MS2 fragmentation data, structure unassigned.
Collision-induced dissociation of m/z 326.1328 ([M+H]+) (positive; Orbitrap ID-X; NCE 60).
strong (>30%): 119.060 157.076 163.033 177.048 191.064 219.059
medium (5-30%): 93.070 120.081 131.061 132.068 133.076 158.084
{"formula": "C18H19N3OS", "smiles": "CCn1c(SCC(=O)Nc2ccc(C)cc2)nc2ccccc21"}
